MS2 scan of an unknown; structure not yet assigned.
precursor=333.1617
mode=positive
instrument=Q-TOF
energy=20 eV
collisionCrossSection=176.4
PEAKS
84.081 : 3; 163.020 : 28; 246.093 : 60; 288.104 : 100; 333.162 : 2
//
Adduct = [M+H]+
Formula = C18H21FN2O3
Groups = amide; benzene ring; piperidine; furan; aryl fluoride
Smiles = c1(C(=O)N2CCCCC2CC(=O)NCC)ccc(F)c2occc12
Name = N-ethyl-2-[1-(7-fluoro-1-benzofuran-4-carbonyl)piperidin-2-yl]acetamide
